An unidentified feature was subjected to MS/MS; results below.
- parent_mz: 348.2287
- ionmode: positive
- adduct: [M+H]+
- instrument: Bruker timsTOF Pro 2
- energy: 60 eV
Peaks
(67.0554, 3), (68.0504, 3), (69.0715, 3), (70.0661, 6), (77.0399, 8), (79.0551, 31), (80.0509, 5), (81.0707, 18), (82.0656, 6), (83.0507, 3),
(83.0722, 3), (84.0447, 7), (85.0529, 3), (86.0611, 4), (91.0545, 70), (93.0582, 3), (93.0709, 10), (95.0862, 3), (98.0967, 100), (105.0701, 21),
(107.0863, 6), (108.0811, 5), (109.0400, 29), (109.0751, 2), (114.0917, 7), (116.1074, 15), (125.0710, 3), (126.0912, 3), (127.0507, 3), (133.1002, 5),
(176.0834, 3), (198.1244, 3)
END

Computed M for [M+H]+: 348.2287 - 1.0073 = 347.2214
Even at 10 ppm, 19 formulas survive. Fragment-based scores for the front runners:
C19H29N3O3 +1.5 ppm, 98%
C13H30N7O2P +4.5 ppm, 98%
C15H25N9O +9.3 ppm, 98%
Candidates C19H29N3O3 and C15H25N9O share identical fragment coverage; final call C19H29N3O3 (+1.5 ppm, RDBE 7).
Subformula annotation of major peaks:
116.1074 C6H14NO+, loss of C13H16N2O2
114.0917 C6H12NO+, loss of C13H18N2O2
109.0400 C5H5N2O+, loss of C14H25NO2
98.0967 C6H12N+, loss of C13H18N2O3
93.0709 C7H9+, loss of C12H21N3O3
84.0447 C4H6NO+, loss of C15H24N2O2
81.0707 C6H9+, loss of C13H21N3O3
79.0551 C6H7+, loss of C13H23N3O3
70.0661 C4H8N+, loss of C15H22N2O3
Pieces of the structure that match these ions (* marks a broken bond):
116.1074 *N1CC(C)OC(C)C1
114.0917 *N1CC(C)OC(C)C1
109.0400 *c1noc(C2CC2*)n1
93.0709 *C(*)C1CCCCC1
Conclusion: 2-[5-(2-cyclohexylcyclopropyl)-1,2,4-oxadiazol-3-yl]-1-(2,6-dimethylmorpholin-4-yl)ethan-1-one, C19H29N3O3, CC1CN(C(=O)Cc2noc(C3CC3C3CCCCC3)n2)CC(C)O1.
